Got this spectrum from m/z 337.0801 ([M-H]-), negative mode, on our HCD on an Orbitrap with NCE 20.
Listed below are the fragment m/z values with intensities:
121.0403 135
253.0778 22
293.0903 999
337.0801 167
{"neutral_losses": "CO2 (carbon dioxide) to 293.0903", "formula": "C16H13F3N2O3", "smiles": "O=C(O)c1ccc(C(=O)NC(CC(F)(F)F)c2ccccc2)nc1"}
